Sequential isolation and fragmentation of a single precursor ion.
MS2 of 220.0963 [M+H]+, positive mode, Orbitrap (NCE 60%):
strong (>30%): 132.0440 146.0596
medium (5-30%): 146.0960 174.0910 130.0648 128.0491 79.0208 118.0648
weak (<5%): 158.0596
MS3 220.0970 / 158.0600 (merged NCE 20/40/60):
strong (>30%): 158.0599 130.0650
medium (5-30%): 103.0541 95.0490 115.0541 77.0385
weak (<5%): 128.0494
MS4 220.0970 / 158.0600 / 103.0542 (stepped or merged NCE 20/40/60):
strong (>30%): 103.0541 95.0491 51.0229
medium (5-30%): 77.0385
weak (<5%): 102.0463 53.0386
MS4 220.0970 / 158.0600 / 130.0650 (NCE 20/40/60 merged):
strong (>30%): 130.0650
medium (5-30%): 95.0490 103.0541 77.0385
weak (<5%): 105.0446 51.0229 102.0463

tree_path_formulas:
C12H14NO3+, minus C2H6O2 gives C10H8NO+, minus C2HNO gives C8H7+
C12H14NO3+, minus C2H6O2 gives C10H8NO+, minus CO gives C9H8N+
{"formula": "C12H13NO3", "smiles": "O=C(O)CCC1Cc2ccccc2NC1=O"}
